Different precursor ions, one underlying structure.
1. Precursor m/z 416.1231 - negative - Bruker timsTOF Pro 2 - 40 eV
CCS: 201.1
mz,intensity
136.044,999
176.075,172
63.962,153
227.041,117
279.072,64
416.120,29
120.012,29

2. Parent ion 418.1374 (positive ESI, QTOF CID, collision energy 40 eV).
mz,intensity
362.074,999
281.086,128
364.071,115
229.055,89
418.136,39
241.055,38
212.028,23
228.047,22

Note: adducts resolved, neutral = 417.1304 from 416.1231 as [M-H]-; 417.1301 from 418.1374 as [M+H]+.
Formula: C19H23N5O2S2
Fragments: from the [M-H]- precursor, 279.072 C15H11N4S-; 227.041 C11H7N4S-; 176.075 C7H14NO2S-; 136.044 C4H10NO2S-; 63.962 O2S-
Smiles: c1cccnc1-c1nc(NCC2(S(=O)(=O)NC(C)(C)C)CC2)c2ccsc2n1
Name: N-tert-butyl-1-({[2-(pyridin-2-yl)thieno[2,3-d]pyrimidin-4-yl]amino}methyl)cyclopropane-1-sulfonamide
